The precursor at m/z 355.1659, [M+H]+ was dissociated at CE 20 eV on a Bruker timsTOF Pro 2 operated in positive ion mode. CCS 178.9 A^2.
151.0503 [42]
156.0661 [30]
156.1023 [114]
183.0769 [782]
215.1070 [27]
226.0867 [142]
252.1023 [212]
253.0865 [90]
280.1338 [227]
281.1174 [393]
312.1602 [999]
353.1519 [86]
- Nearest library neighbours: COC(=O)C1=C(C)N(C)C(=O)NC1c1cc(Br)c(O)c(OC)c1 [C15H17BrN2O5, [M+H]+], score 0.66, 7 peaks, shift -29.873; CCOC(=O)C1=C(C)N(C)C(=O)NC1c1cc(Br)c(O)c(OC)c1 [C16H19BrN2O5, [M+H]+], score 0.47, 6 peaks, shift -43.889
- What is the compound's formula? C20H22N2O4
- Label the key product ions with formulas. 312.1602 C19H22NO3+, 281.1174 C18H17O3+, 280.1338 C18H18NO2+, 252.1023 C16H14NO2+, 183.0769 C8H11N2O3+
- Please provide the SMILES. CCOc1ccc2ccccc2c1C1NC(=O)N(C)C(C)=C1C(=O)OC
- Compound: methyl 4-(2-ethoxynaphthalen-1-yl)-1,6-dimethyl-2-oxo-1,2,3,4-tetrahydropyrimidine-5-carboxylate
